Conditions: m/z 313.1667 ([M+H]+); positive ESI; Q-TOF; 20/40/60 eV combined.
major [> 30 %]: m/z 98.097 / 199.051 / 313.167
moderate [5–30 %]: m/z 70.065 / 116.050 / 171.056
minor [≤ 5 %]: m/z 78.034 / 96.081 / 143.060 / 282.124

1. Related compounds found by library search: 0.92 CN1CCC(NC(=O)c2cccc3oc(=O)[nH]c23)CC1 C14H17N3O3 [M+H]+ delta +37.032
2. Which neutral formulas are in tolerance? C12H23F3N4S (-0.4 ppm), C14H21FN4O3 (-1.1 ppm), C17H20N4O2 (+2.6 ppm), C15H25N2O3P (-2.7 ppm); 31 CHNOPSFCl formulas within 10 ppm
3. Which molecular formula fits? C17H20N4O2
4. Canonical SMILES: C1CCN(C)CC1NC(=O)c1cccnc1Oc1cccnc1
